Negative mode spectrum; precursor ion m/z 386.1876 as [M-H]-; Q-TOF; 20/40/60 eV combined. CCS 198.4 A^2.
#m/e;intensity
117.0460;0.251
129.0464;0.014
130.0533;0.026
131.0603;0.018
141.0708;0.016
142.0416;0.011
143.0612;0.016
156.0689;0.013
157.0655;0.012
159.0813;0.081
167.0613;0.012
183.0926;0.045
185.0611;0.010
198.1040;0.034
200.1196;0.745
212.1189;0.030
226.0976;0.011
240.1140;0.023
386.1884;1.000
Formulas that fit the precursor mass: C24H25N3O2 (+0.5 ppm), C16H35ClNO5P (+1.9 ppm), C14H34N3O5PS (-2.1 ppm), C12H28F2N7O3P (-2.7 ppm), C14H29N9S2 (-10.0 ppm); 72 CHNOPSFCl formulas within 10 ppm
Provide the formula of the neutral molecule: C24H25N3O2
What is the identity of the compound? 2-[1-({2,3-dihydrospiro[1-benzopyran-4,1'-cyclopropan]-3'-yl}carbonyl)piperidin-2-yl]-1H-1,3-benzodiazole
Canonical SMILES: O=C(C1CC12CCOc1ccccc12)N1CCCCC1c1nc2ccccc2[nH]1
